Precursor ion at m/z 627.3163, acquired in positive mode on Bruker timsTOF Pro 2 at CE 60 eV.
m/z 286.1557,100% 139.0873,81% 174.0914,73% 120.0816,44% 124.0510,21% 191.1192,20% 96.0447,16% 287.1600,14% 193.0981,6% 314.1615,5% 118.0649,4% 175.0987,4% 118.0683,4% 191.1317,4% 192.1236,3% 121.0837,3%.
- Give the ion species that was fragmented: [2M+H]+
- Which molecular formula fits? C16H19N5O2
- Assign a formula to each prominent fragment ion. 174.0914 C11H12NO+, 139.0873 C7H11N2O+, 120.0816 C8H10N+
- Index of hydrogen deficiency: 10
- Does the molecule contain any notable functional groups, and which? amide; lactam; benzene ring
- Proposed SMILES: CC1CC(NC(=O)Cc2cnnn2C)C(=O)N1c1ccccc1
- Library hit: 2-(1-methyl-1H-1,2,3-triazol-5-yl)-N-(5-methyl-2-oxo-1-phenylpyrrolidin-3-yl)acetamide
